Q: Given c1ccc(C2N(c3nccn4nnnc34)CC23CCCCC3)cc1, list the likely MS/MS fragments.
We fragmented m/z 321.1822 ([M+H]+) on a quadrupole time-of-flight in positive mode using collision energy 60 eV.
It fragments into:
[
67.0293;16
77.0385;4
79.0548;5
81.0699;5
91.0547;13
94.0403;48
104.0623;5
115.0546;7
116.0514;4
117.0701;3
121.0513;100
128.0622;9
129.0696;6
141.0700;4
147.0663;4
]
CCS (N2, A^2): 176.8
